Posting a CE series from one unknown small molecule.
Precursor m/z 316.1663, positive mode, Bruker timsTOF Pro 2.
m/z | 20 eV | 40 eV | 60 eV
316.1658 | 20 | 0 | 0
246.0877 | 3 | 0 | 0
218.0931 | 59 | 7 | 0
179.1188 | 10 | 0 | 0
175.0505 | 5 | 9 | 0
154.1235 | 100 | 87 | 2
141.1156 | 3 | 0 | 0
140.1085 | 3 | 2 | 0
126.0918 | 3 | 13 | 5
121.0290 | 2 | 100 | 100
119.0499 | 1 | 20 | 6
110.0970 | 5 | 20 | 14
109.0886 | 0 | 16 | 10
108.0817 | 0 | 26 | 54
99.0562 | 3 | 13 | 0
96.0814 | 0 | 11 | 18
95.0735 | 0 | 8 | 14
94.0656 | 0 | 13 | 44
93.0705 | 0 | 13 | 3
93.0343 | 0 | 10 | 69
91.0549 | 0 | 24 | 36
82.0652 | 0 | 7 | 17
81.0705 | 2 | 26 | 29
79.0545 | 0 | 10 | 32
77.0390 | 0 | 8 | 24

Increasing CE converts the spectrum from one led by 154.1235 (C9H16NO+) to one led by 121.0290 (C7H5O2+).
ADDUCT: [M+H-NH3]+
FRAGMENTS: 218.0931 C11H12N3O2+, 154.1235 C9H16NO+, 126.0918 C7H12NO+, 121.0290 C7H5O2+, 119.0499 C8H7O+, 110.0970 C7H12N+, 109.0886 C7H11N+, 108.0817 C7H10N+
FORMULA: C17H24N4O3
SMILES: Cc1cc(C(=O)N2CCC(N3CCCC3C(N)=O)CC2)cc(O)n1
